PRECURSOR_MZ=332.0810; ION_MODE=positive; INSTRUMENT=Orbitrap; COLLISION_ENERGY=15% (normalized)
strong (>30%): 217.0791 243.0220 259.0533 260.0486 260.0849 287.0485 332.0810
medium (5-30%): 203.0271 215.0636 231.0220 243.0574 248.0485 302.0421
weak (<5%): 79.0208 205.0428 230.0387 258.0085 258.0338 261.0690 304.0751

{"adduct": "[M+H]+", "formula": "C14H13N5O3S", "precursor_ion": "C14H14N5O3S+", "fragments": "258.0338 C12H8N3O2S+", "smiles": "CCOC(=O)c1nnn2c1nc(SCC(N)=O)c1ccccc12"}
